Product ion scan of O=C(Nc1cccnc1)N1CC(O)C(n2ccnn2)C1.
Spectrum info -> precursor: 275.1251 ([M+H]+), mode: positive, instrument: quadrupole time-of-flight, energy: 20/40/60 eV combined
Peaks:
78.0351 = 3 [C5H4N+] | 86.0607 = 5 [C4H8NO+] | 109.0405 = 3 [C5H5N2O+] | 121.0403 = 100 [C6H5N2O+] | 155.0936 = 21 [C6H11N4O+] | 190.0986 = 3 [C10H12N3O+] | 275.1259 = 7 [C12H15N6O2+]
CCS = 160.7
